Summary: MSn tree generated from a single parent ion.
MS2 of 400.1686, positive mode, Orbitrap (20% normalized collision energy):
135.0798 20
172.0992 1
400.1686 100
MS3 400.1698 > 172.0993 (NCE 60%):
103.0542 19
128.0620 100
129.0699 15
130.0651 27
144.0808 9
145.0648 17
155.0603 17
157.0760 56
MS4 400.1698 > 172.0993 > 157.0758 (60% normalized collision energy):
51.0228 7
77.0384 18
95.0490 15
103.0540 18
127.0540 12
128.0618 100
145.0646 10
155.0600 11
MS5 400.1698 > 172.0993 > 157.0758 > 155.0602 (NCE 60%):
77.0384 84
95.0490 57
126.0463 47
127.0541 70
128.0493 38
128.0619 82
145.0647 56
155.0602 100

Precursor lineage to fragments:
C21H26N3O3S+ -(C10H14NO3S)-> C11H12N2+ -(CH3)-> C10H9N2+ -(H2)-> C10H7N2+
1. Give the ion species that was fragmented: [M+H]+
2. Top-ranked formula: C21H25N3O3S
3. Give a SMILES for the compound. c1cc(CCNS(=O)(=O)CCc2ccc(OC)cc2)ccc1-c1ccnn1C
